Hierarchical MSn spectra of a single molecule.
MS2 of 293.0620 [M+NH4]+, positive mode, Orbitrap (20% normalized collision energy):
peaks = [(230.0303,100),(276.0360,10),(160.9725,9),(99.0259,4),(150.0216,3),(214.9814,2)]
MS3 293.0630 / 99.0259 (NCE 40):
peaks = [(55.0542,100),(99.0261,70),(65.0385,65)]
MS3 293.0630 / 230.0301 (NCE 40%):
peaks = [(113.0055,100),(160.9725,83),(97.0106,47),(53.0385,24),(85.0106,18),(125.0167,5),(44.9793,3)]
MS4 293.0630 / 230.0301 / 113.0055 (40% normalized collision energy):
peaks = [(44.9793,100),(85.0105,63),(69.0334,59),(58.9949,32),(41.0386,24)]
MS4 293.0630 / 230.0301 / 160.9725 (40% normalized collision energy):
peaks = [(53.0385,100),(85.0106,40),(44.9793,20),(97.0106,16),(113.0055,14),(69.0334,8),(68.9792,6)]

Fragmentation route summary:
C10H17N2O4S2+, minus C5H10N2O4S gives C5H7S+
C10H17N2O4S2+, minus CH5NO2 gives C9H12NO2S2+, minus C4H7N gives C5H5O2S2+
What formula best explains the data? C10H13NO4S2
Molecular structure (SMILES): C1CCC(C(=O)O)N1S(=O)(=O)c1ccc(C)s1
Which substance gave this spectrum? 1-[(5-methylthiophen-2-yl)sulfonyl]pyrrolidine-2-carboxylic acid
